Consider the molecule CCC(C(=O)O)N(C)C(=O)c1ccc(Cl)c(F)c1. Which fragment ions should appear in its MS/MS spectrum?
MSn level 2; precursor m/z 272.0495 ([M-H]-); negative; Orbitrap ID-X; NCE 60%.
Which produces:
# m/z	INTENSITY
108.985	999
128.991	759
172.077	247
